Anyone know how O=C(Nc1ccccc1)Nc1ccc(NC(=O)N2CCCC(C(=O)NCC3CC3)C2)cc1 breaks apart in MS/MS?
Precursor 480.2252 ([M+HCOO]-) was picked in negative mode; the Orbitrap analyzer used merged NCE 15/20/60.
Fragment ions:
92.050 22
112.076 133
133.040 105
181.134 999
252.077 35
315.181 305
341.161 86
434.219 343
